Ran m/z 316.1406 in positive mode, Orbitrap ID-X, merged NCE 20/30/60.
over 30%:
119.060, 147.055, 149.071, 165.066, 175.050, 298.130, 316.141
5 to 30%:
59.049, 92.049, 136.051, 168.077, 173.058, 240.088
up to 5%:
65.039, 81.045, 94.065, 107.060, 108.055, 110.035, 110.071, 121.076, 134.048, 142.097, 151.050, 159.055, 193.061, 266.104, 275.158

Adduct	[M+H]+
Candidate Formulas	C15H17N5O3 (+0.6 ppm), C8H23ClN7O2P (-1.9 ppm), C10H26ClN5S2 (+4.8 ppm); 19 CHNOPSFCl formulas within 5 ppm
Formula	C15H17N5O3
Groups	amide, methoxy, benzene ring, imidazole, pyrazole
Smiles	COCCn1ccc(NC(=O)c2ccc3c(c2)[nH]c(=O)n3C)n1
